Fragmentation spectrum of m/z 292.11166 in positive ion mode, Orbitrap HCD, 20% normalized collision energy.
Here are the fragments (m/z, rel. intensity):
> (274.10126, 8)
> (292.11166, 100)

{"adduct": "[M+H]+", "neutral_mass": "291.1041", "candidate_formulas": "C14H17N3O2S (+0.8 ppm), C22H13N (-1.4 ppm), C9H20F3N3S2 (-2.4 ppm), C11H21ClF3NS (+2.9 ppm), C11H15F2N3O4 (+4.5 ppm); 18 CHNOPSFCl formulas within 5 ppm", "formula": "C14H17N3O2S", "fragments": "274.10126 C14H16N3OS+", "groups": "carboxylic acid, pyrrolidine, thiophene, pyrimidine", "smiles": "CCc1cc2c(N3CC(C)C(C(=O)O)C3)ncnc2s1"}
